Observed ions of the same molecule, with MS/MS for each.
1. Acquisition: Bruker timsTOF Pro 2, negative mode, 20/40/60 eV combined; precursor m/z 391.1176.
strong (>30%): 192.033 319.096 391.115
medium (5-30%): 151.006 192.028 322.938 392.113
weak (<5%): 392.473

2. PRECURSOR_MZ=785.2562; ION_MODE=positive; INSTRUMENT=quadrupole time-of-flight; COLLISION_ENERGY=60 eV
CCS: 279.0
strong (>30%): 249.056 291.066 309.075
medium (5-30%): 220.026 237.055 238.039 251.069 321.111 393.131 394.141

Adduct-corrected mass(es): 392.1249 from 391.1176 as [M-H]-, 392.1245 from 785.2562 as [2M+H]+.
FORMULA	C18H21ClN4O4
FRAGMENTS	from the [2M+H]+ precursor, 321.111 C15H18ClN4O2+; 309.075 C13H14ClN4O3+
NAME	3-{1-[1-(4-chlorophenyl)-5-methyl-1H-1,2,4-triazol-3-yl]-N-(oxan-4-yl)formamido}propanoic acid
SMILES	Cc1nc(C(=O)N(CCC(=O)O)C2CCOCC2)nn1-c1ccc(Cl)cc1
